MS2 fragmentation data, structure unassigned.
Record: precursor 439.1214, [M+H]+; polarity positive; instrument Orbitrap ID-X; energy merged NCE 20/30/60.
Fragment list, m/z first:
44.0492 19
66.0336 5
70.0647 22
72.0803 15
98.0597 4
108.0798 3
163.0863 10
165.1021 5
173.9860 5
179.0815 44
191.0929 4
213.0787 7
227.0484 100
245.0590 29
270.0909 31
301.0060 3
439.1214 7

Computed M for [M+H]+: 439.1214 - 1.0073 = 438.1141
Formula: C19H23ClN4O4S, +2.9 ppm, RDBE 10 (one of 151 candidates at 5 ppm).
MS2 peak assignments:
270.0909 C11H16N3O3S+, loss of C8H8ClNO
227.0484 C9H11N2O3S+, loss of C10H13ClN2O
213.0787 C10H14ClN2O+, loss of C9H10N2O3S
163.0863 C9H11N2O+, loss of C10H13ClN2O3S
72.0803 C4H10N+, loss of C15H14ClN3O4S
70.0647 C4H8N+, loss of C15H16ClN3O4S; pyrrolinium (proline/pyrrolidine immonium)
44.0492 C2H6N+, loss of C17H18ClN3O4S
Here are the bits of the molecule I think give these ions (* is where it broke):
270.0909 *CN(C)S(=O)(=O)c1c[nH]c(C(=O)N2CCCC2)c1
227.0484 *S(=O)(=O)c1c[nH]c(C(=O)N2CCCC2)c1
213.0787 *N(C)CC(=O)Nc1cc(Cl)ccc1C
163.0863 *c1c[nH]c(C(=O)N2CCCC2)c1
The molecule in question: N-(5-CHLORO-2-METHYLPHENYL)-2-[N-METHYL5-(PYRROLIDINE-1-CARBONYL)-1H-PYRROLE-3-SULFONAMIDO]ACETAMIDE (C19H23ClN4O4S), SMILES Cc1ccc(Cl)cc1NC(=O)CN(C)S(=O)(=O)c1c[nH]c(C(=O)N2CCCC2)c1.
